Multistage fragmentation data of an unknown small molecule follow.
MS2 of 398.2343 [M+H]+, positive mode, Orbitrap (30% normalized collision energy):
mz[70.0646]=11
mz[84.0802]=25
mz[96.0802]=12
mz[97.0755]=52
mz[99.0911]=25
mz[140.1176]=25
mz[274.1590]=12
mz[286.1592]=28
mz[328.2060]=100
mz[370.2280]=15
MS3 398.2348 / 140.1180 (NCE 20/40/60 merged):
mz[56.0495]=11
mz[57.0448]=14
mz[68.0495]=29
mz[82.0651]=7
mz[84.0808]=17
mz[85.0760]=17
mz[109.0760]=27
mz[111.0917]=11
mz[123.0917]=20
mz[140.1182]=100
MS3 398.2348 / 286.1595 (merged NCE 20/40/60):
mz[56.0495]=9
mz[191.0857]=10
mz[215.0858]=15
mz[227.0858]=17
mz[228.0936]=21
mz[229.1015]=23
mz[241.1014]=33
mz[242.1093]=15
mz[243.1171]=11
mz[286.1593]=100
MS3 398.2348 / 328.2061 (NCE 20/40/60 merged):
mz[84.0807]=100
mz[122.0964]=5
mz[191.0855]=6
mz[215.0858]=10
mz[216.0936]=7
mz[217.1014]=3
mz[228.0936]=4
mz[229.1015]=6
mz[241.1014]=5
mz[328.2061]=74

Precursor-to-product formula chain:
C25H28N5+, minus C4H8N4 gives C21H20N+
C25H28N5+, minus CH2N4 gives C24H26N+
Q: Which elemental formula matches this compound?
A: C25H27N5
Q: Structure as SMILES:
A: C1=Cc2ccccc2C(=C2CCN(CCCCc3nn[nH]n3)CC2)c2ccccc21
Q: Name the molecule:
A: AT-56
